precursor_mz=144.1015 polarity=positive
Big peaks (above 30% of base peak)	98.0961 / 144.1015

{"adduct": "[M+H]+", "neutral_mass": "143.0946", "formula": "C7H13NO2", "precursor_ion": "C7H14NO2+", "smiles": "CN1CCCCC1C(=O)O", "name": "1-Methylpiperidine-2-carboxylic acid", "reported_from": "Erythrochiton brasiliensis", "instrument": "Orbitrap ID-X", "collision_energy": "NCE 15%"}
